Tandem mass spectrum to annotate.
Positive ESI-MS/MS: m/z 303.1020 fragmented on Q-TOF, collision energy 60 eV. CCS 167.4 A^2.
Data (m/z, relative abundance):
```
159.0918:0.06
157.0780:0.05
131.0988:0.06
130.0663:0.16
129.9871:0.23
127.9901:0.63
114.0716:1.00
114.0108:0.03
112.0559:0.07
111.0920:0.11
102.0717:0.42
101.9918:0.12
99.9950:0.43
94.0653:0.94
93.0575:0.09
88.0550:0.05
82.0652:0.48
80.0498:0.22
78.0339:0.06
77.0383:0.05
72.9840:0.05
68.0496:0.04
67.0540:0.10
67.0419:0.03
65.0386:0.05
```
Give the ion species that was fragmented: [M+H]+. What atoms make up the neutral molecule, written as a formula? C12H16ClFN4O2. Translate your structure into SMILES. NC(=O)CN1CC(F)CC1CNC(=O)c1cc(Cl)c[nH]1. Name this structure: N-{[(2S,4S)-1-(carbamoylmethyl)-4-fluoropyrrolidin-2-yl]methyl}-4-chloro-1H-pyrrole-2-carboxamide.
